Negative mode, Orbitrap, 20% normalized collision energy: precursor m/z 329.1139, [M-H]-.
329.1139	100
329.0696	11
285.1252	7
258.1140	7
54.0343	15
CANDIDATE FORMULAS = C17H18N2O5 (-1.2 ppm), C13H22F3O4P (+1.2 ppm), C13H14F4N6 (-1.3 ppm), C11H19N6O4P (+1.9 ppm); 31 CHNOPSFCl formulas within 5 ppm
FORMULA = C17H18N2O5
RDBE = 10
